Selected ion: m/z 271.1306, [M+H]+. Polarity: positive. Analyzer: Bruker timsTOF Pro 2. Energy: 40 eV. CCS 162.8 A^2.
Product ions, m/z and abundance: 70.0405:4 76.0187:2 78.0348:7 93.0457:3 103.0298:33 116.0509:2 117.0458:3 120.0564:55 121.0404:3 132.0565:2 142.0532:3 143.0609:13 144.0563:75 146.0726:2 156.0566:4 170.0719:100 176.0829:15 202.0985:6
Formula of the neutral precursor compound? C13H14N6O
Best-matching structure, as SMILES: COC1CC(c2ncn[nH]2)N(c2cc(C#N)ccn2)C1
